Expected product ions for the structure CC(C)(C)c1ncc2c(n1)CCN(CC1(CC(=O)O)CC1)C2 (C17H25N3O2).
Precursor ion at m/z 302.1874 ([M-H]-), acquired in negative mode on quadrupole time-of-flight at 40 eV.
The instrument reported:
# Large (above 30% of base peak)
161.1085 [C10H13N2-]
# Medium (5-30%)
135.0925 [C8H11N2-],163.1240 [C10H15N2-],173.1085 [C11H13N2-],188.1195 [C11H14N3-]
# Small (below 5%)
94.0665 [C6H8N-],149.1086 [C9H13N2-],175.1245 [C11H15N2-],177.1390 [C11H17N2-]
Collision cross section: 189.0
